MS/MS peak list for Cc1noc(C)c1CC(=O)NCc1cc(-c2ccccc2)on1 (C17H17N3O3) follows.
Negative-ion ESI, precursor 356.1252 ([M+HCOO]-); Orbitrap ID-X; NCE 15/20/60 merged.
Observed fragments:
m/z=41.003; y=0.02
m/z=44.998; y=0.97
m/z=65.998; y=0.08
m/z=102.034; y=0.17
m/z=144.045; y=1.00
m/z=310.120; y=0.59
